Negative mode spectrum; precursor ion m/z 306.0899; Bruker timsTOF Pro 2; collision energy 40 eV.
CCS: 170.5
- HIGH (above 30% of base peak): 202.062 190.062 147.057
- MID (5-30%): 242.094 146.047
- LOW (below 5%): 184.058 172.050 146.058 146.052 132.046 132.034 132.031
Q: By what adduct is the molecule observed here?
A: [M-H]-
Q: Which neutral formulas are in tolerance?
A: C14H14FN3O4 (+1.1 ppm), C8H15FN7O3P (+4.5 ppm), C9H14F5N3O3 (+5.4 ppm), C22H13NO (-8.3 ppm), C14H15ClFN5 (-9.2 ppm); 48 CHNOPSFCl formulas within 10 ppm
Q: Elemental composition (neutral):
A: C14H14FN3O4
Q: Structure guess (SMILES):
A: Cn1c(=O)[nH]c2ccc(C(=O)N3CCC(F)(C(=O)O)C3)cc21
